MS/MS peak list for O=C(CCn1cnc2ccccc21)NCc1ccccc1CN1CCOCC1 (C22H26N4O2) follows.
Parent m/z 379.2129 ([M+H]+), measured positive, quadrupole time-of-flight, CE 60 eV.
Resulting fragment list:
77.039	14
91.055	35
93.070	24
105.070	100
118.065	33
119.057	57
120.081	72
131.061	64
145.040	14
146.061	85
219.092	28
221.108	27
